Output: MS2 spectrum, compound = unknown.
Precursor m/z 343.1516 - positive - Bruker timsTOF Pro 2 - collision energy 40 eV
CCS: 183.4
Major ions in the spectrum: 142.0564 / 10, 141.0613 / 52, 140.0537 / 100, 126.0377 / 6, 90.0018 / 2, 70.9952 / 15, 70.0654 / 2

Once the [M+H]+ adduct is accounted for, M = 343.1516 - 1.0073 = 342.1443 Da.
Note: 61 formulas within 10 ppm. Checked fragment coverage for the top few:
C14H20F2N6S +1.5 ppm, 100%
C16H26N2O2S2 +2.2 ppm, 100%
C11H18F4N6O2 +4.6 ppm, 100%
Although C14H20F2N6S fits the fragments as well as C16H26N2O2S2 does, the formula is C16H26N2O2S2 (+2.2 ppm, RDBE 5).
Assign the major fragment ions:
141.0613 C7H11NS+, loss of C9H16NO2S
140.0537 C7H10NS+, loss of C9H17NO2S
126.0377 C6H8NS+, loss of C10H19NO2S
70.9952 C3H3S+, loss of C13H24N2O2S
Result: N-(4-methylcyclohexyl)-2-{[2-(propan-2-yl)-1,3-thiazol-4-yl]methanesulfinyl}acetamide | C16H26N2O2S2 | C(C)(C)c1nc(CS(=O)CC(=O)NC2CCC(C)CC2)cs1
